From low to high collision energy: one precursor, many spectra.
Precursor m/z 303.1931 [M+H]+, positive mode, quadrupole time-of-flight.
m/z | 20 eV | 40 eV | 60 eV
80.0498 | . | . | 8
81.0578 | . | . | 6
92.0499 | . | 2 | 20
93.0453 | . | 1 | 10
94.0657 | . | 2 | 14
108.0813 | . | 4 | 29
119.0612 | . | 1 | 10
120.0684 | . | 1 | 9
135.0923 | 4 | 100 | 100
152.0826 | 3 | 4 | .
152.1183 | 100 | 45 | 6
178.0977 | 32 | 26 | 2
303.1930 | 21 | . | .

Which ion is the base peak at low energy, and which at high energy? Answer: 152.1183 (C8H14N3+) and 135.0923 (C8H11N2+), respectively.
Annotated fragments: 178.0977 C9H12N3O+, 152.1183 C8H14N3+, 135.0923 C8H11N2+, 94.0657 C6H8N+, 92.0499 C6H6N+. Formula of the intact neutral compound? C15H22N6O. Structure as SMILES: CCc1nn(C)cc1NC(=O)NCc1cc(N(C)C)ccn1.
